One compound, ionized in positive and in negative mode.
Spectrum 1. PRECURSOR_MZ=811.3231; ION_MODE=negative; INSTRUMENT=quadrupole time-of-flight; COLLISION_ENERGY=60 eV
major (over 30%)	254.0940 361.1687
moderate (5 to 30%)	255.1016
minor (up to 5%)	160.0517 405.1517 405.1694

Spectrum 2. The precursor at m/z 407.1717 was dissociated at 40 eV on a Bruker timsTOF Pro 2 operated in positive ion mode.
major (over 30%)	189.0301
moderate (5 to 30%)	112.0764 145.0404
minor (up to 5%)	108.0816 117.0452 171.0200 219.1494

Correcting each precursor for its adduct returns 406.1652 from 811.3231 as [2M-H]-; 406.1644 from 407.1717 as [M+H]+.
1. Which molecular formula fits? C22H22N4O4
2. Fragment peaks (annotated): from the [M+H]+ precursor, 189.0301 C9H5N2O3+, 171.0200 C9H3N2O2+, 145.0404 C8H5N2O+, 117.0452 C7H5N2+, 112.0764 C6H10NO+
3. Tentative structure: CN(C(=O)C1CCN(C(=O)c2ccc3[nH]nc(C(=O)O)c3c2)CC1)c1ccccc1
